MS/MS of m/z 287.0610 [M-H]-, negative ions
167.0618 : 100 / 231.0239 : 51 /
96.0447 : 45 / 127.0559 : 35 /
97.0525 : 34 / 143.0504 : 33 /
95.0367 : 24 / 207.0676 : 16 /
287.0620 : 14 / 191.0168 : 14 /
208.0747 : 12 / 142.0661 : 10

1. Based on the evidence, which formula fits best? C13H12N4O2S
2. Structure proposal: Cn1ncnc1NS(=O)(=O)c1ccc2ccccc2c1
3. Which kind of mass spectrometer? Bruker timsTOF Pro 2
4. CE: 40 eV
5. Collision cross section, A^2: 165.4
